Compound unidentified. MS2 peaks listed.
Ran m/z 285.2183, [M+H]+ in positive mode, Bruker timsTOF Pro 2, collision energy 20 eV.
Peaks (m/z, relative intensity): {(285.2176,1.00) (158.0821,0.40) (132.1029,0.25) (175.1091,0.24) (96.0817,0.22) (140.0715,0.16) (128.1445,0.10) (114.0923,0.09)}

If [M+H]+ is correct, the neutral compound is 285.2183 - 1.0073 = 284.2110 Da.
Candidates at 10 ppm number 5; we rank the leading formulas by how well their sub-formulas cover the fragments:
C15H28N2O3 +3.6 ppm, 100%
C8H25FN8O2 +9.1 ppm, 24%
C13H25FN6 -5.1 ppm, 22%
Formula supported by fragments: C15H28N2O3, +3.6 ppm, RDBE 3.
Interpreting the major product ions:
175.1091 C7H15N2O3+, loss of C8H14
158.0821 C7H12NO3+, loss of C8H17N
140.0715 C7H10NO2+, loss of C8H19NO
132.1029 C6H14NO2+, loss of C9H15NO
128.1445 C8H18N+, loss of C7H11NO3
114.0923 C6H12NO+, loss of C9H17NO2
96.0817 C6H10N+, loss of C9H19NO3
Thus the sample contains (3R,4S)-3,4-bis(hydroxymethyl)-N-{[1-(2-methylpropyl)cyclopropyl]methyl}pyrrolidine-1-carboxamide (C15H28N2O3), drawn as N(CC1(CC(C)C)CC1)C(=O)N1CC(CO)C(CO)C1.
A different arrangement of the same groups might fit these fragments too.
